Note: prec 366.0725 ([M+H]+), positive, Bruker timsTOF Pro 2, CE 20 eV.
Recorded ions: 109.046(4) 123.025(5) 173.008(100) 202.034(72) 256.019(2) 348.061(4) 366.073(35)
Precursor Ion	C16H14F2N3O3S+
Fragments	348.061 C16H12F2N3O2S+
Neutral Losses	H2O (water) to 348.061
Formula	C16H13F2N3O3S
Smiles	Cc1ccc(F)c(S(=O)(=O)NCc2noc(-c3cccc(F)c3)n2)c1
